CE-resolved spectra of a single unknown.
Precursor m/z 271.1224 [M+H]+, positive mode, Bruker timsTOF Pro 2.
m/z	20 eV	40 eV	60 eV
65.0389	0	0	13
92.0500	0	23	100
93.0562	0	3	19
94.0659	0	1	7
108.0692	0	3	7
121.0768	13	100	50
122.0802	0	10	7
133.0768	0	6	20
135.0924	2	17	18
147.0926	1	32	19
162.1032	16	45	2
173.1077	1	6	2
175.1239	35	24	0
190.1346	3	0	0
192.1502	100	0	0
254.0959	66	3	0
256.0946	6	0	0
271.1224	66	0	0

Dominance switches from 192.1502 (C11H18N3+) to 92.0500 (C6H6N+) across the collision energy range.
{"fragments": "254.0959 C11H16N3O2S+; 192.1502 C11H18N3+; 175.1239 C11H15N2+; 162.1032 C9H12N3+; 147.0926 C9H11N2+; 135.0924 C8H11N2+; 133.0768 C8H9N2+; 121.0768 C7H9N2+", "formula": "C11H18N4O2S", "smiles": "Cc1cccc(N2CCC(NS(N)(=O)=O)CC2)n1"}
